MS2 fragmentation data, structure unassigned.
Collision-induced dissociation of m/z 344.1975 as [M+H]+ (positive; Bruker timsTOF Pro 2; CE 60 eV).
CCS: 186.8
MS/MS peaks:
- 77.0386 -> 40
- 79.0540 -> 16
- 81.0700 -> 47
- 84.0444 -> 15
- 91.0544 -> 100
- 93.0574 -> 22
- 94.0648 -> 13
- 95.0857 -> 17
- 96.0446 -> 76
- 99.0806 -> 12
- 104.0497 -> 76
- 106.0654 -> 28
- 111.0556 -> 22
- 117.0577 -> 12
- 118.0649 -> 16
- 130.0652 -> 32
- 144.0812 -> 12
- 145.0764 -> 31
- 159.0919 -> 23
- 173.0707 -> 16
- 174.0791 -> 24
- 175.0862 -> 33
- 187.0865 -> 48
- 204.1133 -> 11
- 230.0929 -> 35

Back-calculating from [M+H]+, 344.1975 - 1.0073 yields a neutral mass of 343.1902 Da.
Searched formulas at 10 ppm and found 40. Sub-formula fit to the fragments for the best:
C12H25N9OS -0.2 ppm, 92%
C19H25N3O3 +1.8 ppm, 100%
C15H21N9O +9.7 ppm, 100%
Fragment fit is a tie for C19H25N3O3 and C15H21N9O. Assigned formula C19H25N3O3 (+1.8 ppm, RDBE 9).
Taking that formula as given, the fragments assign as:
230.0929 C12H12N3O2+, loss of C7H14O
187.0865 C11H11N2O+, loss of C8H15NO2
175.0862 C10H11N2O+, loss of C9H15NO2
145.0764 C9H9N2+, loss of C10H17NO3
96.0446 C5H6NO+, loss of C14H20N2O2
81.0700 C6H9+, loss of C13H17N3O3
77.0386 C6H5+, loss of C13H21N3O3; phenyl
Observed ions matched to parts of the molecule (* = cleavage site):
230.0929 *C(=O)NCc1cc(=O)n(-c2ccccc2)n1C
187.0865 *Cc1cc(=O)n(-c2ccccc2)n1C
175.0862 *c1cc(=O)n(-c2ccccc2)n1C
81.0700 *C1(*)CCCCC1
The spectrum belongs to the C19H25N3O3 compound Cn1c(CNC(=O)CC2(O)CCCCC2)cc(=O)n1-c1ccccc1.
